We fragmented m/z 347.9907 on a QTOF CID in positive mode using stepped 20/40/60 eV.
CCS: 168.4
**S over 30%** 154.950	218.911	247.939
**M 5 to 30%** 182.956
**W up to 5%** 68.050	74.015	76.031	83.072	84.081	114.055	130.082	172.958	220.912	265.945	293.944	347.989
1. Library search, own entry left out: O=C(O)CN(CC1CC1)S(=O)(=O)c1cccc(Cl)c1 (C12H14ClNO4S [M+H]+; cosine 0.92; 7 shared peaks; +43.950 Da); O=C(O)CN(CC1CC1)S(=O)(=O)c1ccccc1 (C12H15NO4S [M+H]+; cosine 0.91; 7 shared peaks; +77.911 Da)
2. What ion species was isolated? [M+H]+
3. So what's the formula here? C12H14BrNO4S
4. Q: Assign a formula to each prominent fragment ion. 247.939 C7H7BrNO2S+, 218.911 C6H4BrO2S+, 154.950 C6H4Br+
5. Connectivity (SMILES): O=C(O)CN(CC1CC1)S(=O)(=O)c1ccc(Br)cc1
6. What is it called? 2-[N-(cyclopropylmethyl)-4-bromobenzenesulfonamido]acetic acid
